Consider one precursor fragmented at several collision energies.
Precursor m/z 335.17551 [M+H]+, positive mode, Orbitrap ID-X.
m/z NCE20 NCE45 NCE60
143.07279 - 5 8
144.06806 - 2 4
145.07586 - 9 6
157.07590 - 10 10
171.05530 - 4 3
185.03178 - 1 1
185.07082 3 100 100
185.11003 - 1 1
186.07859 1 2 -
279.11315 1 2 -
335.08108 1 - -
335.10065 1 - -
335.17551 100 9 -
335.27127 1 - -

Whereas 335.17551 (C21H23N2O2+) is the most intense fragment under gentle conditions, 185.07082 (C11H9N2O+) prevails under harsh ones.
Question: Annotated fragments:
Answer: 185.07082 C11H9N2O+, 157.07590 C10H9N2+
Question: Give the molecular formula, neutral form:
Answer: C21H22N2O2
Question: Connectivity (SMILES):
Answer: CC(C)(C)c1ccc(OCC(=O)Nc2cccc3ncccc23)cc1
